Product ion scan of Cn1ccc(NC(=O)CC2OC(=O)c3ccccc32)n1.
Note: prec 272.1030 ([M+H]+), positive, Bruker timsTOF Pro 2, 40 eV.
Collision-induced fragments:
77.039:9[C6H5+] 96.056:20[C4H6N3+] 98.072:52[C4H8N3+] 103.054:24[C8H7+] 105.033:13[C7H5O+] 124.051:91[C5H6N3O+] 131.049:44[C9H7O+] 133.029:100[C8H5O2+] 157.029:23[C10H5O2+] 212.082:46[C12H10N3O+]
Collision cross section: 161.0
